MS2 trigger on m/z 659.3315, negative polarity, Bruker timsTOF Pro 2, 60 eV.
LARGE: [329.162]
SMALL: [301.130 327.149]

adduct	[2M-H]-
formula	C17H22N4O3
fragments	329.162 C17H21N4O3-
smiles	CCOCC1CN(C(=O)c2cncc(O)c2)CC1c1cnn(C)c1
